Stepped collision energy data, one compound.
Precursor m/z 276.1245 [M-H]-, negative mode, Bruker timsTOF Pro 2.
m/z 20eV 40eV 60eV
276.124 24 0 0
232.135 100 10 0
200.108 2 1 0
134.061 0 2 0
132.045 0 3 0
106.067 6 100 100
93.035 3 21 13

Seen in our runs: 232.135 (C14H18NO2-) tops the low-energy scan, 106.067 (C7H8N-) tops the high-energy scan.
Q: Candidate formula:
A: C15H19NO4
Q: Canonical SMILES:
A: COC1(CC(=O)Nc2ccc(C(=O)O)c(C)c2)CCC1
